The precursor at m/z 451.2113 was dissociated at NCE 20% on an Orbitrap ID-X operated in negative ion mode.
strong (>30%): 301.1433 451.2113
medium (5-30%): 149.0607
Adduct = [M-H]-
Neutral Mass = 452.2199
Formula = C27H32O6
Np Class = Shikimates and Phenylpropanoids > Flavonoids > Flavanones
Groups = ketone, phenol, methoxy, benzene ring, prenyl
Smiles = C=C(C)C(CC=C(C)C)Cc1c(O)cc(OC)c2c1OC(c1ccc(O)cc1OC)CC2=O
Name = (2S)-2'-methoxykurarinone
